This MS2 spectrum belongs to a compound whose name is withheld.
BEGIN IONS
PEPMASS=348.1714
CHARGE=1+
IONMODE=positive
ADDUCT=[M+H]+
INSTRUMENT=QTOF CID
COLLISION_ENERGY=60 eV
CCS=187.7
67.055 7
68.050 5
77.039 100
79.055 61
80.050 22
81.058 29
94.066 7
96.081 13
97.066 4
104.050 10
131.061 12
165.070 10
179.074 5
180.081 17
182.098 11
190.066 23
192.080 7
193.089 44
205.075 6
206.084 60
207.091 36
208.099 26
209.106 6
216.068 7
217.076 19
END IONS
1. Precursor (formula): C21H22N3O2+
2. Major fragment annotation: 207.091 C14H11N2+, 206.084 C14H10N2+, 193.089 C14H11N+, 79.055 C6H7+, 77.039 C6H5+
3. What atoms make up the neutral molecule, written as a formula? C21H21N3O2
4. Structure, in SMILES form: O=C(Nc1c(-c2ccccc2)[nH]c2ccccc12)N1CC2C(CO)C2C1
